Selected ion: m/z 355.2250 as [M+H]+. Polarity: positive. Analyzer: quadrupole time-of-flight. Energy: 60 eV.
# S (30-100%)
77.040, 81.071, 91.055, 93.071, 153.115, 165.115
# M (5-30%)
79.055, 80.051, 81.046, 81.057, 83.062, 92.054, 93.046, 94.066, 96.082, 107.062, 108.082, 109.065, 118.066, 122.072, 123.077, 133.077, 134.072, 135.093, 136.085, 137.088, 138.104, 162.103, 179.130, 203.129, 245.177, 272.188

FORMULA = C19H26N6O
SMILES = CCc1nnc(N2CC3CCCC3(c3nnc(C4CC4)o3)C2)nc1CC
